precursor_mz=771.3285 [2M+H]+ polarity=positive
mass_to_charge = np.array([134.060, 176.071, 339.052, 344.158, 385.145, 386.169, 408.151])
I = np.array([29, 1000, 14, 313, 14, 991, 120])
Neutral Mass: 385.1613
Formula: C18H22F3N3O3
Fragments: 344.158 C16H21F3N3O2+; 176.071 C10H10NO2+
Smiles: CC(=O)Nc1cc(C(=O)NCC2CCN(C(=O)C(F)(F)F)CC2)ccc1C
Instrument: Bruker timsTOF Pro 2
Collision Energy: 40 eV
Ccs: 250.5
